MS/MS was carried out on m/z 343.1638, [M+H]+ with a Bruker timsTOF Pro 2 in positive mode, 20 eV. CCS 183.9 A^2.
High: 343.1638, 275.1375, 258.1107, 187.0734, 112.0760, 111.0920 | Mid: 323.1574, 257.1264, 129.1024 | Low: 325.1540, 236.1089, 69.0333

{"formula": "C17H21F3N2O2", "name": "N-[2-(cyclopropylformamido)ethyl]-2-methyl-2-[3-(trifluoromethyl)phenyl]propanamide", "smiles": "CC(C)(C(=O)NCCNC(=O)C1CC1)c1cccc(C(F)(F)F)c1"}
